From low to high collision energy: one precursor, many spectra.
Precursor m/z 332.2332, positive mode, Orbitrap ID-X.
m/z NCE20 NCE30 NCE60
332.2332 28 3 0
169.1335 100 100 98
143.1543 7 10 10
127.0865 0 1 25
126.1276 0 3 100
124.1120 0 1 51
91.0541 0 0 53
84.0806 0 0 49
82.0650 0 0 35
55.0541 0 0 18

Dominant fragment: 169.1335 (C9H17N2O+) at low energy, 126.1276 (C8H16N+) at high energy.
Question: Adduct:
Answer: [M+H]+
Question: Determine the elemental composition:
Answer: C19H29N3O2
Question: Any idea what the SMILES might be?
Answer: CCCN1CCC(CNC(=O)NC(C)C2COc3ccccc32)C1
